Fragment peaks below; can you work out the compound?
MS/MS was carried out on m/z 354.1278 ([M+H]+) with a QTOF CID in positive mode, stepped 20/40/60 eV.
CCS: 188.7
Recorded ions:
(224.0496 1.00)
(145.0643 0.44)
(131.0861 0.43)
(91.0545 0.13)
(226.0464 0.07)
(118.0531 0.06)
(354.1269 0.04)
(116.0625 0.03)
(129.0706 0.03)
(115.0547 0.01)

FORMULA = C19H19N3O2S
GROUPS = sulfone, benzene ring, pyrimidine
SMILES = CS(=O)(=O)c1ccc2ncnc(NC3CCCc4ccccc43)c2c1
